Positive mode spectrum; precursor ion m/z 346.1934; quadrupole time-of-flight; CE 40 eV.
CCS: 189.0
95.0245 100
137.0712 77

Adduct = [M+H]+
Neutral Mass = 345.1853
Candidate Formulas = C19H24FN3O2 (+2.5 ppm), C9H25F2N9OS (-2.8 ppm), C19H27N3OS (-3.9 ppm), C11H28FN5O4S (+4.4 ppm), C14H24F5N3O (+6.3 ppm); 39 CHNOPSFCl formulas within 10 ppm
Formula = C19H24FN3O2
Precursor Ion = C19H25FN3O2+
Groups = amide, alcohol, benzene ring, piperidine, pyrazole, aryl fluoride
Smiles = O=C(c1cnn(C(C)C)c1)N1CCC(O)(Cc2cccc(F)c2)CC1
